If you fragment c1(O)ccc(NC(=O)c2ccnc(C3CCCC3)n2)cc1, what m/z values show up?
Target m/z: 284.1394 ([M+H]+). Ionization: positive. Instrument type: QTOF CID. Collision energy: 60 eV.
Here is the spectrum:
147.0920/50
144.0451/9
133.0767/17
132.0809/8
132.0686/21
130.0653/14
121.0764/8
119.0606/100
116.0502/8
109.0525/9
107.0608/16
107.0496/10
106.0657/6
104.0498/13
103.0549/6
80.0500/15
Ion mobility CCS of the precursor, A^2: 176.3
